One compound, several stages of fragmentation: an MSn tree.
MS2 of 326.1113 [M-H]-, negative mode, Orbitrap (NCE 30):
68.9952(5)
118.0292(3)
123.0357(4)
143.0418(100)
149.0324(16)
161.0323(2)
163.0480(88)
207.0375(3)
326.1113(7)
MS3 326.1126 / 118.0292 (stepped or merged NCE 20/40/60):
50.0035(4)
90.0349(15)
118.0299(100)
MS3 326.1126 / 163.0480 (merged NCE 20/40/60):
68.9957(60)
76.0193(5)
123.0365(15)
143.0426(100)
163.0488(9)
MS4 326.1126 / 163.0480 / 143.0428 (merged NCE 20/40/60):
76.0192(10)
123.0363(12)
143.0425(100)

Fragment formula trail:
C15H15F3N3O2-, minus C8H11F3N2O gives C7H4NO-
C15H15F3N3O2-, minus C9H9NO2 gives C6H6F3N2-, minus FH gives C6H5F2N2-
FORMULA: C15H16F3N3O2
SMILES: COc1ccc(CNC(=O)Cn2nc(C(F)(F)F)cc2C)cc1
